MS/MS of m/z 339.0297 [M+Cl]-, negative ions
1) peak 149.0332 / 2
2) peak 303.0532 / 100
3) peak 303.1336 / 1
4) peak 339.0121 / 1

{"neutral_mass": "304.0606", "candidate_formulas": "C11H11F3N4OS (-0.9 ppm), C9H14F2O9 (-1.0 ppm), C8H10ClFN8O2 (+1.2 ppm), C15H16Cl2F2 (+1.9 ppm); 35 CHNOPSFCl formulas within 5 ppm", "formula": "C11H11F3N4OS", "precursor_ion": "C11H11ClF3N4OS-", "groups": "amide; pyrazole; thiazole; trifluoromethyl", "smiles": "Cc1cc(C(F)(F)F)nn1CCC(=O)Nc1nccs1", "name": "3-[5-methyl-3-(trifluoromethyl)-1H-pyrazol-1-yl]-N-(1,3-thiazol-2-yl)propanamide", "instrument": "Orbitrap ID-X", "collision_energy": "15% (normalized)"}
